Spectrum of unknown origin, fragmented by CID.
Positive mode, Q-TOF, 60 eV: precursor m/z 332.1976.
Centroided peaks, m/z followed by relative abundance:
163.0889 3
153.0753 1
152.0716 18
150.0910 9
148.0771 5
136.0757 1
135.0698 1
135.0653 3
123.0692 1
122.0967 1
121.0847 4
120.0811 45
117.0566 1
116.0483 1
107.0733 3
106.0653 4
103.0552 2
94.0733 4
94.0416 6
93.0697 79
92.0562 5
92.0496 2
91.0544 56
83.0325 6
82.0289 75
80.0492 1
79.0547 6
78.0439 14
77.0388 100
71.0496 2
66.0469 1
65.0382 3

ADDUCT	[M+H]+
FORMULA	C18H25N3O3
SMILES	COc1c(C)cnc(CN(C)C(=O)c2c(C)noc2C(C)C)c1C
NAME	N-[(4-methoxy-3,5-dimethylpyridin-2-yl)methyl]-N,3-dimethyl-5-(propan-2-yl)-1,2-oxazole-4-carboxamide
